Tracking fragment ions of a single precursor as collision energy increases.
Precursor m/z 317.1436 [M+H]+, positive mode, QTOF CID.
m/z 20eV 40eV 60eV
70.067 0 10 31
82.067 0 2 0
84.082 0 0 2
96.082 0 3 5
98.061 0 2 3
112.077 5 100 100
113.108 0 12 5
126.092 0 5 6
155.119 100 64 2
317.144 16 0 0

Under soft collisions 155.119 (C8H15N2O+) leads; under hard collisions 112.077 (C6H10NO+) leads.
- For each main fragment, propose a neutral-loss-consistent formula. 155.119 C8H15N2O+; 113.108 C6H13N2+; 112.077 C6H10NO+; 70.067 C4H8N+
- Neutral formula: C16H20N4OS
- Propose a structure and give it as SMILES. CC(=O)NC1CCN(Cc2nnc(-c3ccccc3)s2)CC1
- Name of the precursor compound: N-{1-[(5-phenyl-1,3,4-thiadiazol-2-yl)methyl]piperidin-4-yl}acetamide
